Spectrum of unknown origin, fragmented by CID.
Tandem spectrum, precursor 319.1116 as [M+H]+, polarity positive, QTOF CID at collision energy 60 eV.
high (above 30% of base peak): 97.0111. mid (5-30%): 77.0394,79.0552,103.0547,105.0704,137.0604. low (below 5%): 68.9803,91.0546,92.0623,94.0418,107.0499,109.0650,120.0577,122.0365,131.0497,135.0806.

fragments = 137.0604 C8H9O2+; 105.0704 C8H9+; 103.0547 C8H7+; 97.0111 C5H5S+; 77.0394 C6H5+
formula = C16H18N2O3S
groups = methoxy, urea, benzene ring, thiophene
smiles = COc1cccc2c1OCC(NC(=O)NCc1cccs1)C2
